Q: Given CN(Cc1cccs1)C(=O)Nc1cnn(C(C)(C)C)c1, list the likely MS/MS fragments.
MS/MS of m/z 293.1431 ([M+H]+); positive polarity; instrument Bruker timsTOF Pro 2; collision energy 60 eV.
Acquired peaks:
68.9791 20
82.0399 141 C3H4N3+
83.0239 21 C3H3N2O+
97.0108 999 C5H5S+
110.0352 960 C4H4N3O+
Ion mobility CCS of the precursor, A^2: 173.1
